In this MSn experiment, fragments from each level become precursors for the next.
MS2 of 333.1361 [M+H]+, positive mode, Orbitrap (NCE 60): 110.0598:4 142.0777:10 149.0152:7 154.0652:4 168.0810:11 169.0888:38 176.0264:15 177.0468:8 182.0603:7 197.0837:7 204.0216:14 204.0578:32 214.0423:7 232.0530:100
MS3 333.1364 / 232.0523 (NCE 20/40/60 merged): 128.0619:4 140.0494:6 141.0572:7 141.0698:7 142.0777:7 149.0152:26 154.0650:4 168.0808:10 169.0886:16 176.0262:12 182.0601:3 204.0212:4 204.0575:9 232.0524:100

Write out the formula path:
C18H22ClN2O2+, minus C5H11NO gives C13H11ClNO+
formula: C18H21ClN2O2
smiles: CCn1cc(-c2ccc(Cl)cc2)cc1C(=O)NCC1CCCO1
name: 4-(4-CHLOROPHENYL)-1-ETHYL-N-[(OXOLAN-2-YL)METHYL]-1H-PYRROLE-2-CARBOXAMIDE
